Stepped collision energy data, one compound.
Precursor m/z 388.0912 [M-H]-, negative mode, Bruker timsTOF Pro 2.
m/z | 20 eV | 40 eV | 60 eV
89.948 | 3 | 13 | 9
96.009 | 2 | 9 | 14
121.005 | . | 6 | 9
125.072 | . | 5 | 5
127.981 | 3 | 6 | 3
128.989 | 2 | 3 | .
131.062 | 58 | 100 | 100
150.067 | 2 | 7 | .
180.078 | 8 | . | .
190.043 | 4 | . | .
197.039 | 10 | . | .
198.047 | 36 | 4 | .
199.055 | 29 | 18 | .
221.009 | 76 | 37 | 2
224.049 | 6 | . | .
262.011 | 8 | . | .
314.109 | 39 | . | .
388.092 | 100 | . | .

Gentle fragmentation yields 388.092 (C17H18N5O2S2-) as the main ion, while stronger fragmentation makes 131.062 (C8H7N2-) the main ion.
Which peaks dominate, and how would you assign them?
131.062 C8H7N2-; 96.009 C4H2NO2-
From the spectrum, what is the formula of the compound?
C17H19N5O2S2
Give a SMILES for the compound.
Cc1ccccc1Nc1nnc(SCC(=O)Nc2cc(C(C)C)no2)s1
Q: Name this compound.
2-({5-[(2-methylphenyl)amino]-1,3,4-thiadiazol-2-yl}sulfanyl)-N-[3-(propan-2-yl)-1,2-oxazol-5-yl]acetamide
